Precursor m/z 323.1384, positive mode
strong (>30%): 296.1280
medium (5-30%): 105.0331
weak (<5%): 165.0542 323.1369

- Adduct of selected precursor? [M+H]+
- Formula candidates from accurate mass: C11H19F5N2O3 (-1.4 ppm), C19H18N2O3 (-1.9 ppm), C13H23ClN2O5 (+4.9 ppm); 26 CHNOPSFCl formulas within 5 ppm
- What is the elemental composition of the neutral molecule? C19H18N2O3
- Report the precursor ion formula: C19H19N2O3+
- Give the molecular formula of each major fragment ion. 296.1280 C18H18NO3+, 105.0331 C7H5O+
- double_bond_equivalents: 12
- Please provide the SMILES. COc1cc2c(cc1OC)C(C#N)N(C(=O)c1ccccc1)CC2
- MS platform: Orbitrap ID-X
- Energy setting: NCE 15%
